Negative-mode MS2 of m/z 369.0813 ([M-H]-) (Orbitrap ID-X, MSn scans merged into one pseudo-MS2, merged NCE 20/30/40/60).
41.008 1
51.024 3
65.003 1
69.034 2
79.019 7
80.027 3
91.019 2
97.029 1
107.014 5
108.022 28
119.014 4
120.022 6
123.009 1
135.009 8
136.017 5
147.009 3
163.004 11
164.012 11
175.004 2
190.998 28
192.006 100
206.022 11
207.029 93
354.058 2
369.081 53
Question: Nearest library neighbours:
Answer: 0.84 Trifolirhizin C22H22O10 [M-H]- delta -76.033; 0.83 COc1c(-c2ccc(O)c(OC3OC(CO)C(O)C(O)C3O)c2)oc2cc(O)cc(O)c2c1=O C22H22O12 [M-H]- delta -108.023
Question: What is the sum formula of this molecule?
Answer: C16H18O10
Question: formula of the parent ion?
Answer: C16H17O10-
Question: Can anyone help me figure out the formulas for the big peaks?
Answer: 207.029 C10H7O5-, 192.006 C9H4O5-, 190.998 C9H3O5-, 163.004 C8H3O4-, 108.022 C6H4O2-
Question: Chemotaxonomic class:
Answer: Coumarin glycosides
Question: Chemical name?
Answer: Fraxin
Question: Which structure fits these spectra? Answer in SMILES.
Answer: COc1cc2ccc(=O)oc2c(OC2OC(CO)C(O)C(O)C2O)c1O
Question: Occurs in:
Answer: Fraxinus ornus, Fraxinus longicuspis and others
